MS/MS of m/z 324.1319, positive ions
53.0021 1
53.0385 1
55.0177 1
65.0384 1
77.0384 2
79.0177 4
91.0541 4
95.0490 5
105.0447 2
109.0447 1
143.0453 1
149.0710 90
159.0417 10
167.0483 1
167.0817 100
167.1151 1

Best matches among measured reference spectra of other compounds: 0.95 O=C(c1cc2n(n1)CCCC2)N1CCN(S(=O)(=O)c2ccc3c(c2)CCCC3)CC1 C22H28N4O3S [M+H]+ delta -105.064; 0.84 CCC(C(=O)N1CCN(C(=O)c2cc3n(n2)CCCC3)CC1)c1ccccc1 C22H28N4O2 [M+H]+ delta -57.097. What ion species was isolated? [M+H]+. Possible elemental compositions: C16H16F3N3O (+0.2 ppm), C14H21N5S2 (+2.4 ppm), C13H26ClN3S2 (-3.2 ppm), C13H18ClN7O (-4.7 ppm); 20 CHNOPSFCl formulas within 5 ppm. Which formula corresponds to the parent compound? C16H16F3N3O. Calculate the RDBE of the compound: 9. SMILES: O=C(NCc1cccc(C(F)(F)F)c1)c1cc2n(n1)CCCC2. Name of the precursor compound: N-{[3-(TRIFLUOROMETHYL)PHENYL]METHYL}-4H,5H,6H,7H-PYRAZOLO[1,5-A]PYRIDINE-2-CARBOXAMIDE. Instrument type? Orbitrap ID-X. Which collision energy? NCE 60%.
